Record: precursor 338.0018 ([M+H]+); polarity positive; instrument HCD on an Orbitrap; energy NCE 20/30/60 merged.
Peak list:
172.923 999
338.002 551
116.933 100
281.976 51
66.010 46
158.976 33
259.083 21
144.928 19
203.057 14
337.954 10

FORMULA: C14H12BrNO4
SMILES: CCC(=O)Nc1ccc(OC(=O)c2ccc(Br)o2)cc1
